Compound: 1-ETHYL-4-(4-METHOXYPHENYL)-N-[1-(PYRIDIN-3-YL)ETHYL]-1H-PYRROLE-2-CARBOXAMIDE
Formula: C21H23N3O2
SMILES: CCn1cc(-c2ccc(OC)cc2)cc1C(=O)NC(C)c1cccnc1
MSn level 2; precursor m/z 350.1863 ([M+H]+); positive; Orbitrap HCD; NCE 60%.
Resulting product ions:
Ion m/z  Height
106.0649  67
149.0707  36
157.0883  14
158.0596  9
159.0675  8
169.0884  15
172.0755  31
173.0833  49
174.0911  29
185.0833  32
186.0911  23
187.0988  10
200.1067  22
201.1145  14
202.1224  30
228.1017  100
